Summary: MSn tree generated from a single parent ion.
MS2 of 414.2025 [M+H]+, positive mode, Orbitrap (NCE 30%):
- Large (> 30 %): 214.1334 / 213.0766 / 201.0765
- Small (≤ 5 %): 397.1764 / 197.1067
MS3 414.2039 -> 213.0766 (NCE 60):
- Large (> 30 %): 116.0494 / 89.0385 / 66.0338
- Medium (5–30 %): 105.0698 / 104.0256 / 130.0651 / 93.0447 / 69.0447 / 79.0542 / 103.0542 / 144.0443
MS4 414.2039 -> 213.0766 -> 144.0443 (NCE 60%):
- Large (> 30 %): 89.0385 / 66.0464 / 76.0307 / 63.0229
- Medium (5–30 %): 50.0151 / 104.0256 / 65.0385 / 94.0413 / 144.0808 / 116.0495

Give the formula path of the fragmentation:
C23H24N7O+ -(C12H15N3)-> C11H9N4O+
Q: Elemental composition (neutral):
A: C23H23N7O
Q: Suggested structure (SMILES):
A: Cc1ccc(C)c(-n2ncc(NCc3nnc4n(C)c(=O)c5ccccc5n34)c2C)c1
